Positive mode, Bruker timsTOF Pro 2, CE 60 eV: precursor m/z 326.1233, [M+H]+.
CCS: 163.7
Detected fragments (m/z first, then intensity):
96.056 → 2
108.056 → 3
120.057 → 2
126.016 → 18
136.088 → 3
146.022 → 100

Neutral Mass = 325.1150
Precursor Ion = C14H15F3N5O+
Fragments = 146.022 C6H3F3N+
Formula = C14H14F3N5O
Rdbe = 9
Groups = amide; pyridine; piperidine; trifluoromethyl
Smiles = O=C(c1ncccc1C(F)(F)F)N1CCCC(c2nnc[nH]2)C1
Name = 2-[3-(4H-1,2,4-triazol-3-yl)piperidine-1-carbonyl]-3-(trifluoromethyl)pyridine
